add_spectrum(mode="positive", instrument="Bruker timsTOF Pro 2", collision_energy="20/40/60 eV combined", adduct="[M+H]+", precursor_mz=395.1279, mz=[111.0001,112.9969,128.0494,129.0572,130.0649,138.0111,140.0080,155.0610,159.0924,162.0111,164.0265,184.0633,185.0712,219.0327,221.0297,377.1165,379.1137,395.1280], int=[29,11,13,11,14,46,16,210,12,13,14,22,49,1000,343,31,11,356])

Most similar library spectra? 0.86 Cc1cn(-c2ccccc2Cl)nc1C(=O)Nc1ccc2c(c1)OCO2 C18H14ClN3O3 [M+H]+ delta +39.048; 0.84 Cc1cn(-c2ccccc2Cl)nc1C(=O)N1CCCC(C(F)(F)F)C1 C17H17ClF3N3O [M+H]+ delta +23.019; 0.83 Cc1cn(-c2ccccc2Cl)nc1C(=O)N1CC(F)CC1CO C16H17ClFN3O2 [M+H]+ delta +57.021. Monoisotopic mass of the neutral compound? 394.1197. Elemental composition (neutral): C21H19ClN4O2. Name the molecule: 1-(2-chlorophenyl)-4-methyl-N-(2-oxo-2,3,4,5-tetrahydro-1H-1-benzazepin-7-yl)-1H-pyrazole-3-carboxamide. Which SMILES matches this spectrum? Cc1cn(-c2ccccc2Cl)nc1C(=O)Nc1ccc2c(c1)CCCC(=O)N2.
